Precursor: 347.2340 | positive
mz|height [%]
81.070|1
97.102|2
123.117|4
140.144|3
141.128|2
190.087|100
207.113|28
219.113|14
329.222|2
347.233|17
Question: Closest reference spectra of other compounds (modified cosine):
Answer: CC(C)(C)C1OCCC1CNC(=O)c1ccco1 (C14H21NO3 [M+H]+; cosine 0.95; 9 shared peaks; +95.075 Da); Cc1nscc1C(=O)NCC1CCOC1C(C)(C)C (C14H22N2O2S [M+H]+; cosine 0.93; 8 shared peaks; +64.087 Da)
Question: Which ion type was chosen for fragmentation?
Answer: [M+H]+
Question: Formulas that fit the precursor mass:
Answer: C19H35ClO3 (-2.2 ppm), C20H30N2O3 (+3.1 ppm), C13H27FN8O2 (+7.6 ppm); 19 CHNOPSFCl formulas within 10 ppm
Question: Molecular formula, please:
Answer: C20H30N2O3
Question: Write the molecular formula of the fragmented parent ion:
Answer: C20H31N2O3+
Question: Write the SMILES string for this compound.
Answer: c1cc(C(=O)NCC2CCOC2C(C)(C)C)ccc1C(=O)NC(C)C
Question: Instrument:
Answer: Bruker timsTOF Pro 2
Question: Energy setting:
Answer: 20 eV
Question: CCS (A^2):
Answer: 198.1
